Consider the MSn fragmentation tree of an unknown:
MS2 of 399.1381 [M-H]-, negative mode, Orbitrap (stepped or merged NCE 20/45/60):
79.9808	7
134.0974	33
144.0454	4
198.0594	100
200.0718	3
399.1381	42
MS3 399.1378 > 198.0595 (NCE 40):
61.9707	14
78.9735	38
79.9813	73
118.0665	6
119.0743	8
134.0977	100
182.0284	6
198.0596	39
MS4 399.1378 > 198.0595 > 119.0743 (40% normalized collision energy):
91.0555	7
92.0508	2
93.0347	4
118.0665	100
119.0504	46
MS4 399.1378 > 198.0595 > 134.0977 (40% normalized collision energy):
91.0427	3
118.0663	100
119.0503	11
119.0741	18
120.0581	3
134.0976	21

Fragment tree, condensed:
C21H23N2O4S- -(C12H11NO2)-> C9H12NO2S- -(CH3O2S)-> C8H9N-
C21H23N2O4S- -(C12H11NO2)-> C9H12NO2S- -(O2S)-> C9H12N-
Formula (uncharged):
C21H24N2O4S
Please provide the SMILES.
CC(C)c1cccc(S(=O)(=O)NC(=O)CCC2Cc3ccccc3NC2=O)c1
